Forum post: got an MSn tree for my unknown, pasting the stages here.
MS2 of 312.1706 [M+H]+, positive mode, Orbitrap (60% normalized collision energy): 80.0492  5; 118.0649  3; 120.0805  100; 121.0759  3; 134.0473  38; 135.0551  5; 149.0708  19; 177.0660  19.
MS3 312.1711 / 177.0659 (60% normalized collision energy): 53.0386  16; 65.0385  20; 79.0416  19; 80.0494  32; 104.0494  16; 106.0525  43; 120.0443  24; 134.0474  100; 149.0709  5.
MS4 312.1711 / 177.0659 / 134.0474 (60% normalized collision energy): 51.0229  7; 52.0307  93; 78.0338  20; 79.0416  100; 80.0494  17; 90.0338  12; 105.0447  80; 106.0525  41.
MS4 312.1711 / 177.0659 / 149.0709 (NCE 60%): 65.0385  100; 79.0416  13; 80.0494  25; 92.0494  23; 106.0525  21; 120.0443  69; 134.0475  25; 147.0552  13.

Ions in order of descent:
C18H22N3O2+, minus C9H13N gives C9H9N2O2+, minus C2H3O gives C7H6N2O+
C18H22N3O2+, minus C9H13N gives C9H9N2O2+, minus CO gives C8H9N2O+
formula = C18H21N3O2
smiles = c1ccc2c(c1NCCCN(C)c1ccccc1)NC(=O)CO2
